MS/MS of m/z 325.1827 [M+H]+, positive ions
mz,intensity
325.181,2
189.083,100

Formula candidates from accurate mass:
C19H21FN4 (+1.2 ppm), C11H25FN6O2S (+3.2 ppm), C14H27F2N2O2P (-7.4 ppm), C14H28O8 (-9.2 ppm); 29 CHNOPSFCl formulas within 10 ppm
Molecular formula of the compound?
C19H21FN4
Q: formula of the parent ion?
C19H22FN4+
Translate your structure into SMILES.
Cc1nn(-c2cccc(F)c2)cc1CNC(C)Cc1ccncc1
Instrument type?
Bruker timsTOF Pro 2
Energy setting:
20 eV
CCS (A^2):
185.4
